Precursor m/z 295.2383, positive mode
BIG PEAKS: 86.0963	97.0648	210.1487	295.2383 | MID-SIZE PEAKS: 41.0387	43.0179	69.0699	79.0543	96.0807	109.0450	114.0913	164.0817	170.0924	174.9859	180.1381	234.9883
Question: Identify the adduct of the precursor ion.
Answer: [M+H]+
Question: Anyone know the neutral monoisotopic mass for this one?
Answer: 294.2307
Question: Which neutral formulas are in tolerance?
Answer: C17H30N2O2 (+1.0 ppm), C10H30N8S (-1.3 ppm), C14H31FN2O3 (-2.9 ppm), C12H31ClN6 (+3.9 ppm)
Question: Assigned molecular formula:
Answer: C17H30N2O2
Question: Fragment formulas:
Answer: 210.1487 C12H20NO2+; 97.0648 C6H9O+; 96.0807 C6H10N+; 86.0963 C5H12N+; 69.0699 C5H9+
Question: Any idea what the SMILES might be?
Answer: CC1(C)CC1C(=O)NCC1(N2CCCCC2)CCOCC1
Question: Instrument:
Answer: Orbitrap ID-X
Question: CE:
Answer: NCE 20/30/60 merged
